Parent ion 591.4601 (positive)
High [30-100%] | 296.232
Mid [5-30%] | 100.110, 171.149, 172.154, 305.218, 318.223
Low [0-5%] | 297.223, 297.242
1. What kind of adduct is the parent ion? [2M+H]+
2. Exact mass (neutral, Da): 295.2260
3. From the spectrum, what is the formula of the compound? C16H29N3O2
4. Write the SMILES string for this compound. CC(NC(=O)NC1CCCCC1)C(=O)N1CCCCC1C
5. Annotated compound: 3-cyclohexyl-1-[1-(2-methylpiperidin-1-yl)-1-oxopropan-2-yl]urea
6. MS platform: Bruker timsTOF Pro 2
7. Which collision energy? 20 eV
